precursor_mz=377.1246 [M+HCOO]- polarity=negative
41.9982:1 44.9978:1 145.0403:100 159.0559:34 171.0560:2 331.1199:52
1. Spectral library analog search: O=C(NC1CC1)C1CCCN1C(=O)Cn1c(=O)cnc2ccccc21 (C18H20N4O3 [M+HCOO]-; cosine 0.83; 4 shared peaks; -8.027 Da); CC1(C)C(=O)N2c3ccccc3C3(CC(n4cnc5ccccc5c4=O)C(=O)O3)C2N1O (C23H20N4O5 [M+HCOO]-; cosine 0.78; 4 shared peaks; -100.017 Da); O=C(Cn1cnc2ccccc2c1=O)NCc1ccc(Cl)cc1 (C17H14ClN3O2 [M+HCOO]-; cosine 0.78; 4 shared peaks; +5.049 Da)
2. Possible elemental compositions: C19H16N4O2 (-2.8 ppm), C13H21ClF4N2O (-4.4 ppm), C10H23F2N4O2PS (+5.0 ppm); 34 CHNOPSFCl formulas within 5 ppm
3. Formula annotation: C19H16N4O2
4. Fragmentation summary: 331.1199 C19H15N4O2-, 159.0559 C9H7N2O-, 145.0403 C8H5N2O-
5. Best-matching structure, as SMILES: CC(Cc1nc(-c2ccccc2)no1)NC(=O)c1cccc(C#N)c1
6. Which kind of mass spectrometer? Orbitrap ID-X
7. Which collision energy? 15% (normalized)
